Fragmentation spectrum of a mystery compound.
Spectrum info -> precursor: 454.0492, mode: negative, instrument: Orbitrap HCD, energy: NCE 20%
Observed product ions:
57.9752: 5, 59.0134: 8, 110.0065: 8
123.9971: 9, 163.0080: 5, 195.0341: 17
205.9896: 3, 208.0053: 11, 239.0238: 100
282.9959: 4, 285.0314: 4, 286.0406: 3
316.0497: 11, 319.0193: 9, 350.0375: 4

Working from [M-H]-: M = 454.0492 + 1.0073 = 455.0565 Da.
Tolerance 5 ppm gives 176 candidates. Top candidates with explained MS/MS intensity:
C18H14N7O4PS -0.2 ppm, 100%
C19H13F4N3O4S +0.4 ppm, 100%
C19H14ClN7O3S -0.6 ppm, 100%
C17H10FN9O4S +0.9 ppm, 100%
C16H17N5O7S2 -1.0 ppm, 100%
Tie-break: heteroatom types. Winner C16H17N5O7S2 (-1.0 ppm, RDBE 11); runner-up C18H14N7O4PS needs more element kinds.
Formulas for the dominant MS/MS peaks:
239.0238 C8H7N4O3S-, loss of C8H9NO4S
195.0341 C7H7N4OS-, loss of C9H9NO6S
123.9971 C4H2N3S-, loss of C12H14N2O7S
110.0065 C5H4NS-, loss of C11H12N4O7S
59.0134 C2H3O2-, loss of C14H13N5O5S2; acetate or sugar cross-ring ion
This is cefotaxime (C16H17N5O7S2): CON=C(C(=O)NC1C(=O)N2C(C(=O)O)=C(COC(C)=O)CSC12)c1csc(N)n1
Natural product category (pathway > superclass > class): Amino acids and Peptides > β-lactams > Cephalosporins
